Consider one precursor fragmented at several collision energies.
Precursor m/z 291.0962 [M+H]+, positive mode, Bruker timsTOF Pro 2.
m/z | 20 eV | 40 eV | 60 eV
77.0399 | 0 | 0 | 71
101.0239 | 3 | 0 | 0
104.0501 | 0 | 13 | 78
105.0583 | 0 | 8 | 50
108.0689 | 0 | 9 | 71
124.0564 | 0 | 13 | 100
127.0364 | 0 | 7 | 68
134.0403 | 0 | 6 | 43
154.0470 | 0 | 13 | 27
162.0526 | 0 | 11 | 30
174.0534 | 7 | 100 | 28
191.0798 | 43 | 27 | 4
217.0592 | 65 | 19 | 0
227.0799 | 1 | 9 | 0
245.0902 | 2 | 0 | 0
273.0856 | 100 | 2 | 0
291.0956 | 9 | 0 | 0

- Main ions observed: 273.0856 C12H12F3N2O2+; 217.0592 C9H8F3N2O+; 191.0798 C8H10F3N2+; 174.0534 C8H7F3N+; 134.0403 C8H5FN+
- Give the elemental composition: C12H13F3N2O3
- Record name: 2-methyl-2-({3-[(2,2,2-trifluoroethyl)amino]phenyl}carbamoyl)acetic acid
- Propose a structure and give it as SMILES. c1ccc(NCC(F)(F)F)cc1NC(=O)C(C)C(=O)O
